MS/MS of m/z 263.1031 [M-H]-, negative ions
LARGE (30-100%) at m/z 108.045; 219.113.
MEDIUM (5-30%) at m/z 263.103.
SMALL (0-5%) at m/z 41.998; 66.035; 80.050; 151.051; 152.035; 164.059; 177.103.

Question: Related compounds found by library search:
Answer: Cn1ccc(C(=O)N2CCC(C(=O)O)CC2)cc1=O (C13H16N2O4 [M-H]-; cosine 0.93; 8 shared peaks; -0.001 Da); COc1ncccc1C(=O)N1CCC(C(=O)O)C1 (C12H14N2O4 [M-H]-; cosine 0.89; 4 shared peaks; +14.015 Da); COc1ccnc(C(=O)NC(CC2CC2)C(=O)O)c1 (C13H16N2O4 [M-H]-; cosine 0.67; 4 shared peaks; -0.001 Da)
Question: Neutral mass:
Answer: 264.1110
Question: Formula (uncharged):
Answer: C13H16N2O4
Question: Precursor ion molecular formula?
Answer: C13H15N2O4-
Question: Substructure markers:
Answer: 41.998 = cyanate
Question: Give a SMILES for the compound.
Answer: Cn1ccc(C(=O)N2CCCC(C(=O)O)C2)cc1=O
Question: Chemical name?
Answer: 1-(1-methyl-2-oxo-1,2-dihydropyridine-4-carbonyl)piperidine-3-carboxylic acid
Question: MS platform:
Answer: Orbitrap ID-X
Question: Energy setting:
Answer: NCE 30%
